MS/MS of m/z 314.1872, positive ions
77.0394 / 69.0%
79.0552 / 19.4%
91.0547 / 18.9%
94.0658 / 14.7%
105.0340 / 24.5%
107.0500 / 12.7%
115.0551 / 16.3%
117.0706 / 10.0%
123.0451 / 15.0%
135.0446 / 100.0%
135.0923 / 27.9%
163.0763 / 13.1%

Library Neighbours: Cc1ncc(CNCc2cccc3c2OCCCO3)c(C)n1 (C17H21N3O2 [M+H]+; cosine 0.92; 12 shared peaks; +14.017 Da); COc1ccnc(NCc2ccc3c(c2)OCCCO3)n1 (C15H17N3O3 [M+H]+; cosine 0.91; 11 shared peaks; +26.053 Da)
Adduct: [M+H]+
Neutral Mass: 313.1790
Formula: C18H23N3O2
Fragments: 135.0923 C8H11N2+; 135.0446 C8H7O2+; 105.0340 C7H5O+; 79.0552 C6H7+; 77.0394 C6H5+
Smiles: C1CCOc2c(CNC(C)c3cnc(C)nc3C)cccc2O1
Name: [(3,4-dihydro-2H-1,5-benzodioxepin-6-yl)methyl][1-(2,4-dimethylpyrimidin-5-yl)ethyl]amine
Instrument: Bruker timsTOF Pro 2
Collision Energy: 60 eV
Ccs: 176.8
